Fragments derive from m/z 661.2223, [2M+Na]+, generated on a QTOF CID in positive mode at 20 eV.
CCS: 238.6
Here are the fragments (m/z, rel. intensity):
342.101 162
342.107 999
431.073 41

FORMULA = C15H17N3O5
FRAGMENTS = 342.107 C15H17N3NaO5+
